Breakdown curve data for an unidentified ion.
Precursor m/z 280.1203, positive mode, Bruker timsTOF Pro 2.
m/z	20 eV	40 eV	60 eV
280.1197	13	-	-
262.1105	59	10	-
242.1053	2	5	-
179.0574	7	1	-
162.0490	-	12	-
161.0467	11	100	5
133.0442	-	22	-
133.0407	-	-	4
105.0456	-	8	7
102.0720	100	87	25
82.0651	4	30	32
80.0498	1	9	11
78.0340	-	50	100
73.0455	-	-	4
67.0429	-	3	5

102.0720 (C5H9FN+) dominates at low energy and 78.0340 (C5H4N+) at high energy.
1. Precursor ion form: [M+H]+
2. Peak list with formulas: 262.1105 C12H13FN5O+; 102.0720 C5H9FN+; 82.0651 C5H8N+; 80.0498 C5H6N+; 78.0340 C5H4N+
3. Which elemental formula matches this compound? C12H14FN5O2
4. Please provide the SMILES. Cn1nnc2c(C(=O)N3CC(F)CC3CO)ccnc21
